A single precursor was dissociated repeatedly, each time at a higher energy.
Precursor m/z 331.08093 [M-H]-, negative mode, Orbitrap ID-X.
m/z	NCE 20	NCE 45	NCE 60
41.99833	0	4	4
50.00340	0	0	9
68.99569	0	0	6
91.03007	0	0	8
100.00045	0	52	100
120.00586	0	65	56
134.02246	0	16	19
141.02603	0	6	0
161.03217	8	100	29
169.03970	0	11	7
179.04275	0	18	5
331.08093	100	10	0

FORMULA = C16H11F3N4O
SMILES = Cc1nc(C(=O)Nc2cccc3ncccc23)cc(C(F)(F)F)n1
